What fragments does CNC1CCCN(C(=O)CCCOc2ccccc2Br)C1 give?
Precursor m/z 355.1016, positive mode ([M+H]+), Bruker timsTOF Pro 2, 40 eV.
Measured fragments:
84.081|100
98.060|3
98.097|11
113.109|3
115.123|2
124.113|4
125.085|4
152.108|12
183.150|21
184.961|4
198.977|3
240.986|6
324.059|7
